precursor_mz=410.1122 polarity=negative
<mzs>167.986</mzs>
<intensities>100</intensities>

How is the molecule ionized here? [M+HCOO]-
What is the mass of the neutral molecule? 365.1142
Formulas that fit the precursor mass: C17H20ClN3O4 (-0.6 ppm), C10H26Cl2N5O3P (-2.8 ppm), C16H15N9S (-8.5 ppm); 107 CHNOPSFCl formulas within 10 ppm
Assigned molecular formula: C17H20ClN3O4
Which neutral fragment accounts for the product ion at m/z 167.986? C11H18N2O4
What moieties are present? amide, benzene ring, aryl chloride
Suggested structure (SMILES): CN(C(=O)CCn1c(=O)oc2cc(Cl)ccc21)C1(C(N)=O)CCCC1
Instrument: Bruker timsTOF Pro 2
Collision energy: 20 eV
Collision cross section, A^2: 194.6
